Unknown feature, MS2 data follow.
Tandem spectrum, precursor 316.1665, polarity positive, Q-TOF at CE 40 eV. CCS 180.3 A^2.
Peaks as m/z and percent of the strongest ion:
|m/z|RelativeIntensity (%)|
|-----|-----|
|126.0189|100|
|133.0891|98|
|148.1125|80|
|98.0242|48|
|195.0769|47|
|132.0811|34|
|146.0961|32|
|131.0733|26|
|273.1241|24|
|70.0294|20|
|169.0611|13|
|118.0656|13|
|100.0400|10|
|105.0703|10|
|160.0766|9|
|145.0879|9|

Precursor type [M+H]+; M(neutral) = 316.1665 - 1.0073 = 315.1592 Da.
With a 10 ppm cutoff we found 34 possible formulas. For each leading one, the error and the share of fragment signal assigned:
C14H22FN3O4 -0.7 ppm, 97%
C17H21N3O3 +3.0 ppm, 98%
C15H23F2N3S +3.6 ppm, 83%
C14H25N3O3S -7.7 ppm, 93%
Rather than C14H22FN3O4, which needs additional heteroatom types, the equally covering C17H21N3O3 is selected (+3.0 ppm, RDBE 9).
Assigned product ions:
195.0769 C9H11N2O3+, loss of C8H11N
148.1125 C10H14N+, loss of C7H8N2O3
146.0961 C10H12N+, loss of C7H10N2O3
133.0891 C9H11N+, loss of C8H11N2O3
132.0811 C9H10N+, loss of C8H12N2O3
126.0189 C5H4NO3+, loss of C12H18N2
98.0242 C4H4NO2+, loss of C13H18N2O
Which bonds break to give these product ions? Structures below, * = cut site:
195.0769 *CCN(CC*)C(=O)c1cc(OC)no1
126.0189 *C(=O)c1cc(OC)no1
98.0242 *c1cc(OC)no1
Hence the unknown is COc1cc(C(=O)N2CCN(c3cccc(C)c3C)CC2)on1, corresponding to C17H21N3O3.
